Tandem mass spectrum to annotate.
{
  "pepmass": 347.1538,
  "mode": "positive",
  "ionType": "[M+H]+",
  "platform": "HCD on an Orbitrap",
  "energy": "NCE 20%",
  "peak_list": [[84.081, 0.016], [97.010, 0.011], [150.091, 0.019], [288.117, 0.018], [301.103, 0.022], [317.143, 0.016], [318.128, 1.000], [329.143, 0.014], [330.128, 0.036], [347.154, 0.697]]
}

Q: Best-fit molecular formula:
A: C17H22N4O2S
Q: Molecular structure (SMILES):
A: c1csc(CNC(=O)CN2CCc3[nH]cnc3C23CCOCC3)c1
